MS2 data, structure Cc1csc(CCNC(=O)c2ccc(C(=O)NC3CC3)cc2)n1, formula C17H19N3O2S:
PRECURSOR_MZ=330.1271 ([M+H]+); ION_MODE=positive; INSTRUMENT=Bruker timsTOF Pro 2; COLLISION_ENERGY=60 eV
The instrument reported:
strong (>30%): 104.027 126.038 [C6H8NS+]
medium (5-30%): 73.011 76.031 [C6H4+] 115.055 117.058 [C8H7N+] 132.021 145.053 [C9H7NO+] 160.076 [C10H10NO+]
weak (<5%): 105.071 133.066 [C9H9O+]
